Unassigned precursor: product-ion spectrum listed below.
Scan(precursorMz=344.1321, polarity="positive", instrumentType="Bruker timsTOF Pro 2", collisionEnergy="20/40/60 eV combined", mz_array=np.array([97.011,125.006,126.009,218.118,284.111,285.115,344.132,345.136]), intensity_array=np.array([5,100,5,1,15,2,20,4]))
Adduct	[M+H]+
Formula	C19H21NO3S
Smiles	COC(=O)C1(c2ccccc2)CCN(C(=O)c2ccc(C)s2)CC1
